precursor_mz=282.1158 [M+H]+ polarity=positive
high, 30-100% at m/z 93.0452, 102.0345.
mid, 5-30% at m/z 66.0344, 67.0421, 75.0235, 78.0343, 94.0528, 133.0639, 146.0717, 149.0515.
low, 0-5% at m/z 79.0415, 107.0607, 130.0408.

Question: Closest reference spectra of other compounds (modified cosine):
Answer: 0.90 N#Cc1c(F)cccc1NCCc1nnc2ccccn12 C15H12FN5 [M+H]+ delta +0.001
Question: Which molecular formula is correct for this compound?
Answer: C15H12FN5
Question: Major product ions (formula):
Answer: 149.0515 C8H6FN2+; 146.0717 C8H8N3+; 133.0639 C7H7N3+; 102.0345 C7H4N+; 75.0235 C6H3+
Question: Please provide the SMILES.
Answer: N#Cc1ccc(NCCc2nnc3ccccn23)c(F)c1
Question: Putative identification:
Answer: 3-fluoro-4-[(2-{[1,2,4]triazolo[4,3-a]pyridin-3-yl}ethyl)amino]benzonitrile
Question: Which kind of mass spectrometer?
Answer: Bruker timsTOF Pro 2
Question: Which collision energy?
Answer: 60 eV
Question: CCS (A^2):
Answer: 162.1
